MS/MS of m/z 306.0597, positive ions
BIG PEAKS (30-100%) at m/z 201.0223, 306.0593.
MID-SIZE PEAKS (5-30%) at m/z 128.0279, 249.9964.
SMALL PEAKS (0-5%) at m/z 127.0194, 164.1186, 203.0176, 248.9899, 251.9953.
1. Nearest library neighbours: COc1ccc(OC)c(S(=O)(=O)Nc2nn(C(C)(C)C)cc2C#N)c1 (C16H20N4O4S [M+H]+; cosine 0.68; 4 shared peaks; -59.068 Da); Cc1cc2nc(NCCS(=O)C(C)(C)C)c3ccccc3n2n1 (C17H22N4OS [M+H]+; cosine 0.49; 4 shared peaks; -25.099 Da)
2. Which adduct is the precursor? [M+Na]+
3. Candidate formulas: C13H9N5O3 (-0.2 ppm), C13H17NO2S2 (+1.4 ppm), C6H14F4N3O3P (-1.5 ppm), C10H10FN5O4 (-4.2 ppm), C7H11F2N5O5 (-8.3 ppm); 32 CHNOPSFCl formulas within 10 ppm
4. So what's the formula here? C13H17NO2S2
5. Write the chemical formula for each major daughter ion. 249.9964 C9H9NNaO2S2+; 248.9899 C9H8NNaO2S2+; 201.0223 C9H8NNaOS+
6. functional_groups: thiophene
7. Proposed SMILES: CCCCS(=O)Cc1nc(-c2ccsc2)oc1C
8. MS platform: Bruker timsTOF Pro 2
9. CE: 20 eV
10. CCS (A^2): 174.3
